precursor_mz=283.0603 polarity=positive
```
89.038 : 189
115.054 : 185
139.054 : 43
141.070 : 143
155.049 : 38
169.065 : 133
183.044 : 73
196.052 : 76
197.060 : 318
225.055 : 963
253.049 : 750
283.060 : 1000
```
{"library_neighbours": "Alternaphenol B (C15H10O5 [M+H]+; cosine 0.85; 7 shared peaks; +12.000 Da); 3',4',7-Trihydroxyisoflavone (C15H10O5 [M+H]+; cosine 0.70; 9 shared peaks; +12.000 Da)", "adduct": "[M+H]+", "formula": "C16H10O5", "fragments": "253.049 C15H9O4+, 225.055 C14H9O3+, 89.038 C7H5+", "smiles": "O=c1c(-c2ccc3c(c2)OCO3)coc2cc(O)ccc12", "name": "Pseudobaptigenin", "reported_from": "Trifolium pratense, Spatholobus suberectus and 2 more", "instrument": "Orbitrap ID-X, MSn scans merged into one pseudo-MS2", "collision_energy": "merged NCE 20/40/45/60"}
